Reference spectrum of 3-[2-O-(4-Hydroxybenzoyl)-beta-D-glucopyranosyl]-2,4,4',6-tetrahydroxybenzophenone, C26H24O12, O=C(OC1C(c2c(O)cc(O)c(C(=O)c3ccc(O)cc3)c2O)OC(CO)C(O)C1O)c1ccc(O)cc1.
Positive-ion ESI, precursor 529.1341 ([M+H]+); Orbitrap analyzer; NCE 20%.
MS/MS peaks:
peak_mz = { 271.0606, 121.0281, 283.0821, 247.0604, 313.0715, 409.0940, 325.0717, 355.0819, 195.0289, 289.0715, 265.0710, 337.0718 };
I = { 999, 604, 303, 49, 45, 33, 30, 29, 26, 25, 23, 20 };
label = ["C15H11O5+", "C7H5O2+", "C13H15O7+", "C13H11O5+", "C17H13O6+", "C22H17O8+", "C18H13O6+", "C19H15O7+", "C9H7O5+", "C15H13O6+", "C13H13O6+", "C19H13O6+"]
